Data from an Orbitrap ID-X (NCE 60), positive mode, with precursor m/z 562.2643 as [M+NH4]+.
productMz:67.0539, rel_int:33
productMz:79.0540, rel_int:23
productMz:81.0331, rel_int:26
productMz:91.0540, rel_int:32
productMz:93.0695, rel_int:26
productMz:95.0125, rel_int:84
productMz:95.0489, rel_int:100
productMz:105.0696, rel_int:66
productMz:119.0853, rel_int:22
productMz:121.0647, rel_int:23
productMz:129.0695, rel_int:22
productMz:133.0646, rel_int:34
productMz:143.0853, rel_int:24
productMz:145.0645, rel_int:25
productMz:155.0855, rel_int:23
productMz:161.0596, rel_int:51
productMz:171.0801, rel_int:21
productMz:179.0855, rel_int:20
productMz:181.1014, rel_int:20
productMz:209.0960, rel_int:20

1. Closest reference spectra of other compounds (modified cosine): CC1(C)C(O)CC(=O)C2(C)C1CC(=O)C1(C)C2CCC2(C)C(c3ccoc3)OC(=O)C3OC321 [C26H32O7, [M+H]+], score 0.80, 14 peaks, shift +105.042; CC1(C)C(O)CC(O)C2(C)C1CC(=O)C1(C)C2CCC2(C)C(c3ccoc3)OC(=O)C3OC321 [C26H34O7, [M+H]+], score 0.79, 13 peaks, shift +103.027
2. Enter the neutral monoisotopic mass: 544.2308
3. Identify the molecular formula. C29H36O10
4. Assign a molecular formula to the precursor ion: C29H40NO10+
5. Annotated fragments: 161.0596 C10H9O2+; 133.0646 C9H9O+; 105.0696 C8H9+; 95.0489 C6H7O+; 95.0125 C5H3O2+; 93.0695 C7H9+; 91.0540 C7H7+; 67.0539 C5H7+
6. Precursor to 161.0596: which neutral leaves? C19H31NO8
7. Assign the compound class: Lipids and lipid-like molecules > Steroids and steroid derivatives > Steroid lactones
8. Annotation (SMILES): COC(=O)C=CC12COC(C)(C)C1C(O)C(OC(C)=O)C1(C)C2CCC2(C)C(c3ccoc3)OC(=O)C3OC321
